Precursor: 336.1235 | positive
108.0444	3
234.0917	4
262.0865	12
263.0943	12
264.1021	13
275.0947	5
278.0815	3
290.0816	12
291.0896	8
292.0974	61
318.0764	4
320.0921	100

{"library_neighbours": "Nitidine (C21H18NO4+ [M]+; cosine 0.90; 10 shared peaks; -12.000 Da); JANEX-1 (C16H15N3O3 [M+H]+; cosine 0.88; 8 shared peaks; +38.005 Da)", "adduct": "[M]+", "formula": "C20H18NO4+", "class": "Alkaloids and derivatives / Protoberberine alkaloids and derivatives", "np_class": "Alkaloids; Tyrosine alkaloids", "smiles": "COc1cc2c(cc1OC)-c1cc3ccc4c(c3c[n+]1CC2)OCO4", "name": "Epiberberine", "reported_from": "Coptis chinensis, Corydalis yanhusuo and 5 more", "instrument": "Orbitrap ID-X", "collision_energy": "60% (normalized)"}
